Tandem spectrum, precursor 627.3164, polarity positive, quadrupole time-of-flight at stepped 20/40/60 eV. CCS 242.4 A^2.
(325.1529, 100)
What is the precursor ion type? [2M+Na]+
Formula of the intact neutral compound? C17H22N2O3
